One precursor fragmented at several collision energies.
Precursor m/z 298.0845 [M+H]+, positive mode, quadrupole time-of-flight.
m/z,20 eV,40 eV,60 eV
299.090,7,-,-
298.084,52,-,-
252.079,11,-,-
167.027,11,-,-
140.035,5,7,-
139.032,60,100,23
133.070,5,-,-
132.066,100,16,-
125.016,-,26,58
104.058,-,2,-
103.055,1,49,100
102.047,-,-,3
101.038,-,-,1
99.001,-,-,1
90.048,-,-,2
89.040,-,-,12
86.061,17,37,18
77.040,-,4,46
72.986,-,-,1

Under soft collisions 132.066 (C5H10NO3+) leads; under hard collisions 103.055 (C8H7+) leads.
Question: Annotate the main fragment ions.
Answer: 252.079 C13H15ClNO2+; 167.027 C9H8ClO+; 139.032 C8H8Cl+; 132.066 C5H10NO3+; 125.016 C7H6Cl+; 103.055 C8H7+; 89.040 C7H5+; 86.061 C4H8NO+
Question: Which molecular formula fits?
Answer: C14H16ClNO4
Question: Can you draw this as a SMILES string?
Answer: O=C(O)C1CN(C(=O)CCc2ccccc2Cl)CCO1
